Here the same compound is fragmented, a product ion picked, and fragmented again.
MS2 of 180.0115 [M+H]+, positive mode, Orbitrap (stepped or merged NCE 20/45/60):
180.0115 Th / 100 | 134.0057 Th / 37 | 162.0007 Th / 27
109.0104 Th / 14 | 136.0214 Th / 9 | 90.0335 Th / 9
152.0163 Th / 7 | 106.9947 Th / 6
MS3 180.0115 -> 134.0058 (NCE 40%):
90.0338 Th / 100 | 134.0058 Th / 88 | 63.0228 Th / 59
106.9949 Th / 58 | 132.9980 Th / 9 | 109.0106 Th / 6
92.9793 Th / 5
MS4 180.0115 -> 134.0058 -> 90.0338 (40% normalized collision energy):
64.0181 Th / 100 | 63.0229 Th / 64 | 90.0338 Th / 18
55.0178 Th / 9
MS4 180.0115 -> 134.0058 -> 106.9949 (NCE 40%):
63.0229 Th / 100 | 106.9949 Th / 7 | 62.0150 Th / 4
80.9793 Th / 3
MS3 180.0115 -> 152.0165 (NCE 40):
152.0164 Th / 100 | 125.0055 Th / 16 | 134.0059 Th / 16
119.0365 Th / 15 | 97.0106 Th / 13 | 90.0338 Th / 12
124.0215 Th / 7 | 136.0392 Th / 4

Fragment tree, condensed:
C8H6NO2S+ -(CH2O2)-> C7H4NS+ -(CS)-> C6H4N+
C8H6NO2S+ -(CH2O2)-> C7H4NS+ -(CHN)-> C6H3S+
C8H6NO2S+ -(CO)-> C7H6NOS+
Q: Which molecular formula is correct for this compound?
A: C8H5NO2S
Q: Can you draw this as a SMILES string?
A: O=C(O)c1cccc2cnsc12
